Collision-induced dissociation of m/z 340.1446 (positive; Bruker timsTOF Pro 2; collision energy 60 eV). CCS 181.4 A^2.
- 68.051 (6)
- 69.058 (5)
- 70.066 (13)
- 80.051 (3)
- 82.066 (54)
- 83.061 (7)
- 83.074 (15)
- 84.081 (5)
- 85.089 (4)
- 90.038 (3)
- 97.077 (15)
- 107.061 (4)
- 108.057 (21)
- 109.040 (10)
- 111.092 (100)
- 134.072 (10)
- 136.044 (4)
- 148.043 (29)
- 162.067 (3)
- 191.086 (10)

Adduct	[M+H]+
Candidate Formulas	C9H16F3N9O2 (-1.7 ppm), C14H21N5O3S (+2.4 ppm), C12H23FN3O5P (+4.1 ppm), C9H22ClN9OS (+4.9 ppm); 51 CHNOPSFCl formulas within 10 ppm
Formula	C14H21N5O3S
Name	1-methanesulfonyl-4-{[3-(1-methyl-1H-pyrazol-4-yl)-1,2-oxazol-5-yl]methyl}-1,4-diazepane
Smiles	N1(Cc2cc(-c3cnn(C)c3)no2)CCCN(S(C)(=O)=O)CC1
